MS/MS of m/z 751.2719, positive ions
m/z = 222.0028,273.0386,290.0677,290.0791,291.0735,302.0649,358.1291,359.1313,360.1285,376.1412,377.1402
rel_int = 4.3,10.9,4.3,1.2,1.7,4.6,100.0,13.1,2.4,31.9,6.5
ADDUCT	[2M+H]+
FORMULA	C17H23F2NO4S
PRECURSOR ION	C34H47F4N2O8S2+
INSTRUMENT	Bruker timsTOF Pro 2
COLLISION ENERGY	40 eV
CCS	253.7
